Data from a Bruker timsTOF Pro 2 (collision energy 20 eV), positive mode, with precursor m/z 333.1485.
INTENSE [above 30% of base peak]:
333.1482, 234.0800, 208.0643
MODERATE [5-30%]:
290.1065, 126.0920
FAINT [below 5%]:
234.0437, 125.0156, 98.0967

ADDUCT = [M+H]+
CANDIDATE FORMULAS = C15H26ClN2O2P (-2.5 ppm), C17H21ClN4O (+2.5 ppm), C9H25ClN6O3S (+4.5 ppm), C15H17FN6O2 (+4.6 ppm), C15H25FN2OS2 (+6.0 ppm); 58 CHNOPSFCl formulas within 10 ppm
FORMULA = C17H21ClN4O
DIAGNOSTIC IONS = 125.0156 = chlorobenzyl
RDBE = 9
GROUPS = amide; secondary amine; benzene ring; piperidine; imidazole; aryl chloride
SMILES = CC1NCCCC1C(=O)Nc1nccn1Cc1ccccc1Cl
